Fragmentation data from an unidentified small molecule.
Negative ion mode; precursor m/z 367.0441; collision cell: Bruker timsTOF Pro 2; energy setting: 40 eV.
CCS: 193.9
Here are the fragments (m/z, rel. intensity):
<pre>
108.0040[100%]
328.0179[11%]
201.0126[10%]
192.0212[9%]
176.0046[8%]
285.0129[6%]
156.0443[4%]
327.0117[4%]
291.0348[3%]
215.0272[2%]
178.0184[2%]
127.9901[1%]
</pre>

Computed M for [M-H]-: 367.0441 + 1.0073 = 368.0514
My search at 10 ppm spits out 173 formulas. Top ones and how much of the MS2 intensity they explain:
C16H18ClN2O2PS -0.4 ppm, 100%
C14H14FN4O3PS +1.5 ppm, 100%
C11H15F2N4O4PS -1.6 ppm, 100%
C18H7F3N4O2 -2.0 ppm, 99%
C18H13ClN4OS +4.1 ppm, 100%
C18H13ClN4OS and C16H18ClN2O2PS explain the fragments about equally well. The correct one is C18H13ClN4OS (+4.1 ppm, RDBE 14).
Fragment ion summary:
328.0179 C15H9ClN4OS-, loss of C3H3
327.0117 C15H8ClN4OS-, loss of C3H4
291.0348 C15H7N4OS-, loss of C3H5Cl
201.0126 C10H5N2OS-, loss of C8H7ClN2
108.0040 C6H4S-, loss of C12H8ClN4O
Proposed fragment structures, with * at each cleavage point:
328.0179 *Sc1cccc(C(=O)Nc2ccn(-c3ncccc3Cl)n2)c1
327.0117 *Sc1cccc(C(=O)Nc2ccn(-c3ncccc3Cl)n2)c1
291.0348 *Sc1cccc(C(=O)Nc2ccn(-c3ncccc3*)n2)c1
108.0040 *Sc1cccc(*)c1
The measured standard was N-[1-(3-chloropyridin-2-yl)-1H-pyrazol-3-yl]-3-(prop-2-yn-1-ylsulfanyl)benzamide (C18H13ClN4OS), SMILES c1cc(SCC#C)cc(C(=O)Nc2ccn(-c3ncccc3Cl)n2)c1.
